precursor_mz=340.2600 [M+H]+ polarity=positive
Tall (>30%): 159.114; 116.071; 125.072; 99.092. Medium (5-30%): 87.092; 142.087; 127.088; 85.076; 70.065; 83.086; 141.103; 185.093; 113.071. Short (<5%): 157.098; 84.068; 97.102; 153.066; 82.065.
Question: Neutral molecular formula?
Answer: C18H33N3O3
Question: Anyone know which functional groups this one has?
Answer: amide; methoxy; urea; piperazine
Question: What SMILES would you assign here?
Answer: CCC1(CC)CCC(NC(=O)N2CCN(C(=O)COC)CC2)CC1
Question: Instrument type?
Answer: Bruker timsTOF Pro 2
Question: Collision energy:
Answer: 40 eV
Question: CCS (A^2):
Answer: 187.8
